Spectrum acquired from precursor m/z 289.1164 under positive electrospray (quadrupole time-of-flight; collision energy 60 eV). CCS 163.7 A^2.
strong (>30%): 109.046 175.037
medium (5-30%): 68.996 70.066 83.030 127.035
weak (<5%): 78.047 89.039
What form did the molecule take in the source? [M+H]+. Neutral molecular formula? C13H15F3N2O2. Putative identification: 1-(3-aminopyrrolidin-1-yl)-2-[4-(trifluoromethoxy)phenyl]ethan-1-one. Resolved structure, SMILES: NC1CCN(C(=O)Cc2ccc(OC(F)(F)F)cc2)C1.
